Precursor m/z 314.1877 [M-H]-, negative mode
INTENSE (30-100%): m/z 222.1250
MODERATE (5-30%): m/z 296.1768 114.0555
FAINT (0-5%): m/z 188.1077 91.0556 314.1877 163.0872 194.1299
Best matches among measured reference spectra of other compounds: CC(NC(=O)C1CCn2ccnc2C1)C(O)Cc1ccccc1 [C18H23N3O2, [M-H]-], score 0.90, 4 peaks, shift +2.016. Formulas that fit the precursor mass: C18H25N3O2 (+0.9 ppm), C16H30NO3P (-4.3 ppm), C16H24F3N3 (+8.7 ppm); 18 CHNOPSFCl formulas within 10 ppm. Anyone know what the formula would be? C18H25N3O2. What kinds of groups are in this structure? amide; alcohol; benzene ring; pyrazole. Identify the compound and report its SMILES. Cc1n[nH]c(C)c1CC(C)C(=O)NCC(O)Cc1ccccc1. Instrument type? Bruker timsTOF Pro 2. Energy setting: stepped 20/40/60 eV. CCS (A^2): 176.8.
